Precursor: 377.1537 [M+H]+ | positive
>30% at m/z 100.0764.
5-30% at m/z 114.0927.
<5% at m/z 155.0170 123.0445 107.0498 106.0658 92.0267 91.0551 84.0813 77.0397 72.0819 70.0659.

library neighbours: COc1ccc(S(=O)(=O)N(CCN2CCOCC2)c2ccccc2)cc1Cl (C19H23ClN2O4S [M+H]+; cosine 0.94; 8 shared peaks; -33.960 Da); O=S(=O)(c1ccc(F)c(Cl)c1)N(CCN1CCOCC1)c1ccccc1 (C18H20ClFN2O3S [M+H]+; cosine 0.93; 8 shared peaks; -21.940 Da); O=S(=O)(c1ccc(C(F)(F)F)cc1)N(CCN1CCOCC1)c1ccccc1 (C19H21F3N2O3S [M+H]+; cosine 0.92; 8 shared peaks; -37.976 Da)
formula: C19H24N2O4S
smiles: COc1ccc(S(=O)(=O)N(CCN2CCOCC2)c2ccccc2)cc1
instrument: Bruker timsTOF Pro 2
collision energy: 60 eV
ccs: 184.6
